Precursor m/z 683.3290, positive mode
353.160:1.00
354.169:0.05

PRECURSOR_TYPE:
[2M+Na]+
Neutral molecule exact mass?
330.1692
Which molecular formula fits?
C17H22N4O3
PRECURSOR_FORMULA:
C34H44N8NaO6+
For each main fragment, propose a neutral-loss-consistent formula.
353.160 C17H22N4NaO3+
Instrument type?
Bruker timsTOF Pro 2
Collision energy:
20/40/60 eV combined
CCS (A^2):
265.9
